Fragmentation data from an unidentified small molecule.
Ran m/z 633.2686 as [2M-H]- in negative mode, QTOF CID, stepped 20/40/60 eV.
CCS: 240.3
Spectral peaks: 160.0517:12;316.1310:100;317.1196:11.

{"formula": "C16H19N3O4", "smiles": "O=C(NCC(C(=O)O)C1CCOCC1)c1cn2ccccc2n1"}
